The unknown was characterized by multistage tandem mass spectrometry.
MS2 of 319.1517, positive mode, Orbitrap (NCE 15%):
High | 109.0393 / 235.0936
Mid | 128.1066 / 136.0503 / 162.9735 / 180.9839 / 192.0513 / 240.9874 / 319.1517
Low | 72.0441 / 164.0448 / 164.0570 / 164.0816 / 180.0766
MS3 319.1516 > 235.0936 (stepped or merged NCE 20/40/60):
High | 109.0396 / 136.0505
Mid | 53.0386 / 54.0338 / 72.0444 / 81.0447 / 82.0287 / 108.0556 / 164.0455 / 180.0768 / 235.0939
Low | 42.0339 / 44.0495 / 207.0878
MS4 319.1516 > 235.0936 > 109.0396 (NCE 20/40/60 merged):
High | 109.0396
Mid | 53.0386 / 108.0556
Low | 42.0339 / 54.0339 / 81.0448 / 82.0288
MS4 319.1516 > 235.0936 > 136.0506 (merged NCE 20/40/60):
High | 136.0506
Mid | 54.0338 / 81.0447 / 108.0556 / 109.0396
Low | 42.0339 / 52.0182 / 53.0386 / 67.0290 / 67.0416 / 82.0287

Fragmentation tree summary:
C14H19N6O3+ -(C5H8O)-> C9H11N6O2+
Adduct: [M+H]+
Formula: C14H18N6O3
Smiles: Cn1ncc2c(=O)n(CC(=O)N3CCOCC3C3CC3)nnc21
